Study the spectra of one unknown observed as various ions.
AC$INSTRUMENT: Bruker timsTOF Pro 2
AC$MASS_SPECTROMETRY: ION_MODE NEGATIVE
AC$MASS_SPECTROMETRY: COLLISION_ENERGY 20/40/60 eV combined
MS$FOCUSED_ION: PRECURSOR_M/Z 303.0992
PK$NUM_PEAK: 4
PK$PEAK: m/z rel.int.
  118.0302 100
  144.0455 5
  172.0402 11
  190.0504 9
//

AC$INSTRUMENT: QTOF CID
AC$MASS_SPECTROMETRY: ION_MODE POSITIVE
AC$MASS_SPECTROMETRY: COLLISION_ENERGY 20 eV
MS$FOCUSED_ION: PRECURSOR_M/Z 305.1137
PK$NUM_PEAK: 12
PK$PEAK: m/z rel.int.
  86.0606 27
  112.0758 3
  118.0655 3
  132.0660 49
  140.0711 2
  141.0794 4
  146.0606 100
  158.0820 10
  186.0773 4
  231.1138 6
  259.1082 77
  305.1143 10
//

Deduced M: 304.1065 from 303.0992 as [M-H]-, 304.1064 from 305.1137 as [M+H]+.
1. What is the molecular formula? C15H16N2O5
2. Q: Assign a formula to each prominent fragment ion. from the [M+H]+ precursor, 259.1082 C14H15N2O3+, 158.0820 C7H12NO3+, 146.0606 C9H8NO+, 132.0660 C5H10NO3+, 86.0606 C4H8NO+
3. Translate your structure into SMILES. CC(Oc1cccc(C#N)c1)C(=O)N1CCOCC1C(=O)O
